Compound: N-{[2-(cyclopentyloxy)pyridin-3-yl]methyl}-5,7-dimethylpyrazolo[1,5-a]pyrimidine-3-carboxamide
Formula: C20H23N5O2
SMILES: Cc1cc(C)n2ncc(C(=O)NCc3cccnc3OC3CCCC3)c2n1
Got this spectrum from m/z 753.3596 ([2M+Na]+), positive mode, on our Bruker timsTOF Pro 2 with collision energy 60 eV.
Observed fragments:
130.0269 108 C6H5NNaO+
213.0752 529 C9H10N4NaO+
225.0756 24 C10H10N4NaO+
320.1120 999 C15H15N5NaO2+
388.1754 456 C20H23N5NaO2+
CCS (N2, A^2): 280.5
